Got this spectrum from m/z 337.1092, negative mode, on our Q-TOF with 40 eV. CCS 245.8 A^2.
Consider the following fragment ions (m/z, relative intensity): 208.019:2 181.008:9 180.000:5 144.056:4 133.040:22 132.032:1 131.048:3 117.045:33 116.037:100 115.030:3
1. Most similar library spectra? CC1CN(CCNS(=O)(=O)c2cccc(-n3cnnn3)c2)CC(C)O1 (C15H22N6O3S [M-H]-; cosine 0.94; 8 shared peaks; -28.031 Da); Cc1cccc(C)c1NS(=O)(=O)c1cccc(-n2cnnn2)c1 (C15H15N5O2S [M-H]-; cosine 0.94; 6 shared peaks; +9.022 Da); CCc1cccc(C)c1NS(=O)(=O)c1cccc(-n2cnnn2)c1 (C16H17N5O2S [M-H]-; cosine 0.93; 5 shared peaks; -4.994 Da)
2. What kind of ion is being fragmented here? [M-H]-
3. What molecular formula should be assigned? C13H18N6O3S
4. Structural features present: amide; sulfonamide; benzene ring
5. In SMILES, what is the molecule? C(C)N(CC)C(=O)CNS(=O)(=O)c1cccc(-n2cnnn2)c1
6. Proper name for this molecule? N,N-diethyl-2-[3-(1H-1,2,3,4-tetrazol-1-yl)benzenesulfonamido]acetamide
